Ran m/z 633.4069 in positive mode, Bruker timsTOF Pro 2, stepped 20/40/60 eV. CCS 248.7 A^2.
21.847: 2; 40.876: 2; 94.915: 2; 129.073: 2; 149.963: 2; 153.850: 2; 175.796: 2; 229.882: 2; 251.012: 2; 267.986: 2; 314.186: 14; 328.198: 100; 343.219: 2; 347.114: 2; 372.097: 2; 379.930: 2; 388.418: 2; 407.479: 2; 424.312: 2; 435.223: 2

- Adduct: [2M+Na]+
- Which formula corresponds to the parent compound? C17H27N3O2
